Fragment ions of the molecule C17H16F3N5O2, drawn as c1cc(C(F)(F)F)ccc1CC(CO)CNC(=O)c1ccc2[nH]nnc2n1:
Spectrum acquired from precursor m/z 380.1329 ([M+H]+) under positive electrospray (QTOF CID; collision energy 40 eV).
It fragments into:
m/z,relative abundance
81.045,27
109.041,21
119.025,75
119.036,60
136.052,26
147.031,64
153.052,76
159.042,81
159.061,31
176.057,32
179.067,93
199.074,100
CCS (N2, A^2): 183.1
